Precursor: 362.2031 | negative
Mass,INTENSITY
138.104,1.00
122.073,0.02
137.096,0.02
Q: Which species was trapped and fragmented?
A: [M-H]-
Q: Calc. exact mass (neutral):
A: 363.2093
Q: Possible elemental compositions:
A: C18H29N5OS (+3.0 ppm), C22H31ClFN (-7.0 ppm), C15H25N9O2 (-7.6 ppm), C17H28F3N3O2 (-8.2 ppm), C18H26FN5O2 (+9.1 ppm); 29 CHNOPSFCl formulas within 10 ppm
Q: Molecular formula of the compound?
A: C18H29N5OS
Q: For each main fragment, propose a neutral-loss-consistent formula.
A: 138.104 C7H12N3-
Q: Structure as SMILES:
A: CC(CNC(=O)Nc1cc(C(C)(C)C)nn1C(C)(C)C)c1nccs1
Q: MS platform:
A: Bruker timsTOF Pro 2
Q: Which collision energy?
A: 60 eV
Q: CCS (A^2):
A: 199.6
